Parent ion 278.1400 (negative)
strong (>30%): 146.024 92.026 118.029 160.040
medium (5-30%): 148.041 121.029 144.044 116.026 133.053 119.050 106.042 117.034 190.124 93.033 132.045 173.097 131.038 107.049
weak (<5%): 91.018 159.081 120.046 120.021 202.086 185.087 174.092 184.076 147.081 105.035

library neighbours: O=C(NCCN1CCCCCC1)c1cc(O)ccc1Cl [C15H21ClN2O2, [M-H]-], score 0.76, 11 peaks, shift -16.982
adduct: [M-H]-
formula: C15H21NO4
smiles: COc1ccc(C(=O)N(CC(=O)O)CC(C)(C)C)cc1
name: 2-[N-(2,2-dimethylpropyl)-1-(4-methoxyphenyl)formamido]acetic acid
instrument: Bruker timsTOF Pro 2
collision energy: 60 eV
ccs: 172.7
